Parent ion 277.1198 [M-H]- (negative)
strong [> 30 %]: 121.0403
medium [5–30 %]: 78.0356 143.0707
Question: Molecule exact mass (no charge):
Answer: 278.1267
Question: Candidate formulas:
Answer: C14H18N2O4 (+1.5 ppm), C11H19FN2O5 (-2.6 ppm), C17H17F3 (-4.2 ppm), C12H15FN6O (-7.4 ppm); 19 CHNOPSFCl formulas within 10 ppm
Question: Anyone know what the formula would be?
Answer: C14H18N2O4
Question: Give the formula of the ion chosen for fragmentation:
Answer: C14H17N2O4-
Question: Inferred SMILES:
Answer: C(CNC(=O)c1ccncc1)(C(=O)O)C1CCOCC1
Question: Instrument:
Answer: Bruker timsTOF Pro 2
Question: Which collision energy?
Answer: 40 eV
Question: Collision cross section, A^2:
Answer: 166.8
